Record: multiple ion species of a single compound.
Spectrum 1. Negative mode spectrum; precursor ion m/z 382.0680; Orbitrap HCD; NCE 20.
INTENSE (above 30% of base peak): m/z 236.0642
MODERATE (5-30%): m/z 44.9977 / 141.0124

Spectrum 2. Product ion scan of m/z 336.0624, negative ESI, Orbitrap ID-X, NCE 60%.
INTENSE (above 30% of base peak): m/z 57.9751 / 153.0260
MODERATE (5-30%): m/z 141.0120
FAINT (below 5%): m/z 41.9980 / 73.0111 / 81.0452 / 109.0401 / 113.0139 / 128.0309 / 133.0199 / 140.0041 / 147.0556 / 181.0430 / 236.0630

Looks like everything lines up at 337.0698 from 382.0680 as [M+HCOO]-; 337.0697 from 336.0624 as [M-H]- neutral.
- Proposed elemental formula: C15H13F2N3O2S
- Determine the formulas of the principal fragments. from the [M+HCOO]- precursor, 141.0124 C5H5N2OS-
- Structure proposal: Cc1cc(=O)n2c(n1)SCC2CC(=O)Nc1ccc(F)c(F)c1
